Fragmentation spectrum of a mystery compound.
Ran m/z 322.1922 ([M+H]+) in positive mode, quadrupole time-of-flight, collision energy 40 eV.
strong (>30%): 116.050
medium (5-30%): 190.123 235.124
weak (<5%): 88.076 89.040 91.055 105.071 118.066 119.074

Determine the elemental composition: C20H23N3O. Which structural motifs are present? secondary amine; tertiary amine; nitrile; benzene ring; morpholine. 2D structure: c1ccccc1C(CNCc1ccc(C#N)cc1)N1CCOCC1. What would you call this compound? 4-({[2-(morpholin-4-yl)-2-phenylethyl]amino}methyl)benzonitrile.
